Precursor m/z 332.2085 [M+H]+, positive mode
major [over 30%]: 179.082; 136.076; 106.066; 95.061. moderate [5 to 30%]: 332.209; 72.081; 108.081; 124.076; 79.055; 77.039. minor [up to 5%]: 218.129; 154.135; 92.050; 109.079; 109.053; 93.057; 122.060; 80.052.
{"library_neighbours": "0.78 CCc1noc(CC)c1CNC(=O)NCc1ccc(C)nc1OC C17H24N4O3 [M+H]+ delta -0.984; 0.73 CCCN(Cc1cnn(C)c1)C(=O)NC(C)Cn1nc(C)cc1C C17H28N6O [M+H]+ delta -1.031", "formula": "C17H25N5O2", "fragments": "179.082 C9H11N2O2+, 136.076 C8H10NO+, 106.066 C7H8N+", "smiles": "CCCN(Cc1cnn(C)c1)C(=O)NCc1ccc(C)nc1OC", "instrument": "Bruker timsTOF Pro 2", "collision_energy": "20/40/60 eV combined", "ccs": "180.3"}
